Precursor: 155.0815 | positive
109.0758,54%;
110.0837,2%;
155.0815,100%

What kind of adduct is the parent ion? [M+H]+
Neutral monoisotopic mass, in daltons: 154.0742
Neutral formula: C7H10N2O2
Structure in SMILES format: OC(=O)C(C)c1ccnn1C
MS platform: Orbitrap ID-X
Energy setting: 20% (normalized)
